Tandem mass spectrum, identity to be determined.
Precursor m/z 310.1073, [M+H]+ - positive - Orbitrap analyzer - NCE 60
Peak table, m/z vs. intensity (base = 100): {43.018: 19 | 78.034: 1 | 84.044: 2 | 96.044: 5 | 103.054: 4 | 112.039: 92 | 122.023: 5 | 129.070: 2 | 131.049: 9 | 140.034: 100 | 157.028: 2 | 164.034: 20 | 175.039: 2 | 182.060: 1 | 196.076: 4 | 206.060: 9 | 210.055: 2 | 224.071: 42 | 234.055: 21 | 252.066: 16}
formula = C18H15NO4
smiles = c1ccc(C(CC(C)=O)c2c(O)c3ncccc3oc2=O)cc1
